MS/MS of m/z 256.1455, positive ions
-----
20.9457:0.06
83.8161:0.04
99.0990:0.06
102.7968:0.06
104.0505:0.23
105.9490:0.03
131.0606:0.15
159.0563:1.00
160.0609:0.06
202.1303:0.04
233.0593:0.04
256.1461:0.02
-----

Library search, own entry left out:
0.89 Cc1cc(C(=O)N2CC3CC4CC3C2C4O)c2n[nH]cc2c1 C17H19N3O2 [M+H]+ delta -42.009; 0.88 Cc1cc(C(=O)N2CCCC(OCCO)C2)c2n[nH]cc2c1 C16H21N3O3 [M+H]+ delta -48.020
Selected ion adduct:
[M+H-H2O]+
What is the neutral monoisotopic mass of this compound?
273.1477
Which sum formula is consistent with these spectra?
C15H19N3O2
Top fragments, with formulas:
159.0563 C9H7N2O+, 131.0606 C8H7N2+, 104.0505 C7H6N+
Functional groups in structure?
amide; alcohol; benzene ring; pyrrolidine; pyrazole
Structure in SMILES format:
Cc1cc(C(=O)N2CCCC2(C)CO)c2n[nH]cc2c1
So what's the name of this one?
[2-methyl-1-(5-methyl-2H-indazole-7-carbonyl)pyrrolidin-2-yl]methanol
Instrument:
Bruker timsTOF Pro 2
Energy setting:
40 eV
Collision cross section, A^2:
161.4
